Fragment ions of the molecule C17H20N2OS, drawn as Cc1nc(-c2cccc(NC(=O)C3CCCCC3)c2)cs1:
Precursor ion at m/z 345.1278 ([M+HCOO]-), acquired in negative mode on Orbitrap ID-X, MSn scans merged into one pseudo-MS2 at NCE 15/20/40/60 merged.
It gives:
#Mass	relative abundance	label
299.122	50	C17H19N2OS-
258.095	6	C15H16NOS-
189.049	35	C10H9N2S-
148.023	21
147.015	2
44.998	100
